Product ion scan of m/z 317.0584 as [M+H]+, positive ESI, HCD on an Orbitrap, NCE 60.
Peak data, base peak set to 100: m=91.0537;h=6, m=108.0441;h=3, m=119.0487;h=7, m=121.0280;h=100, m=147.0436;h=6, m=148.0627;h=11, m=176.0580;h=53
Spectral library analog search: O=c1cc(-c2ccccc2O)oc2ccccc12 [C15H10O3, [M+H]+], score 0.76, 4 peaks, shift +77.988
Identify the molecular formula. C15H12N2O4S
What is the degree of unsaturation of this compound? 11
Name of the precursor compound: 2-[(phenylsulfonyl)methyl]-1,3,4-benzoxadiazepin-5-ol
Structure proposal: c1cccc2c1C(=O)NN=C(CS(=O)(=O)c1ccccc1)O2
